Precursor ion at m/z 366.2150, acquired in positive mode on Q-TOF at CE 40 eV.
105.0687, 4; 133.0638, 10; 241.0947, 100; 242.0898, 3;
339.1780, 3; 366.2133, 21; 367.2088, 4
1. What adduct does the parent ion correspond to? [M+Na]+
2. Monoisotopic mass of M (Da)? 343.2260
3. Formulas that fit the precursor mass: C20H29N3O2 (-0.6 ppm), C17H33ClF3N (+1.2 ppm), C15H29F4N3O (+3.2 ppm), C17H30FN3O3 (-3.9 ppm), C14H31F2N3O4 (-7.2 ppm); 18 CHNOPSFCl formulas within 10 ppm
4. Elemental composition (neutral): C20H29N3O2
5. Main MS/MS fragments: 241.0947 C12H14N2NaO2+; 133.0638 C9H9O+; 105.0687 C8H9+
6. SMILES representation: C(=O)(c1cccc(CCNC(=O)N2CCCC2C2CCC2)c1)N(C)C
